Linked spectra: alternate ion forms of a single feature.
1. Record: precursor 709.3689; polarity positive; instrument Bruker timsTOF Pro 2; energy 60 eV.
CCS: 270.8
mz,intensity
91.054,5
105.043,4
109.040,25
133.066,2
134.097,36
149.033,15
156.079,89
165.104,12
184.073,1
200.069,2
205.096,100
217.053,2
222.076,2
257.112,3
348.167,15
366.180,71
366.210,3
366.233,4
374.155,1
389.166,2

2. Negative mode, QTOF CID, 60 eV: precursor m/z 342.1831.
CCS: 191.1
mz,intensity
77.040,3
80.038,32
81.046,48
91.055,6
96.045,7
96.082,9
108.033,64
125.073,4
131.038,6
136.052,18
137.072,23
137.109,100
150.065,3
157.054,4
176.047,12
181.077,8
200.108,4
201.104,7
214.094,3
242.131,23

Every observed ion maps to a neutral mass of 343.1898 from 709.3689 as [2M+Na]+; 343.1904 from 342.1831 as [M-H]-.
formula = C19H25N3O3
fragments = from the [2M+Na]+ precursor, 366.180 C19H25N3NaO3+, 165.104 C9H13N2O+, 156.079 C9H11NNa+, 134.097 C9H12N+, 109.040 C5H5N2O+
smiles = Cc1nn(C(C)(C)C)cc1C(=O)N(Cc1ccccc1)C(C)C(=O)O
